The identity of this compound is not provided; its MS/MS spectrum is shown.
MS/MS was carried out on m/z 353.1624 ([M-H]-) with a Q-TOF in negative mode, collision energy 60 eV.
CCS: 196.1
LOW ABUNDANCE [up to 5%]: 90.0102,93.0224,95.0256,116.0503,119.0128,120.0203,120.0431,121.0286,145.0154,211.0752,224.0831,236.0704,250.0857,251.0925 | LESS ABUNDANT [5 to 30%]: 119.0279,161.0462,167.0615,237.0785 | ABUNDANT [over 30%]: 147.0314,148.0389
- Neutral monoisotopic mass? 354.1692
- The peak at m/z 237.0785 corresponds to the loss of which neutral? C6H12O2
- Composition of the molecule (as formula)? C19H22N4O3
- Rings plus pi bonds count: 11
- Which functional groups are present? benzene ring; pyrimidine
- Any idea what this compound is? 3-methyl-N-({4-[(oxan-4-yloxy)methyl]phenyl}methyl)-[1,2]oxazolo[5,4-d]pyrimidin-4-amine
- What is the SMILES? c1(C)noc2ncnc(NCc3ccc(COC4CCOCC4)cc3)c12
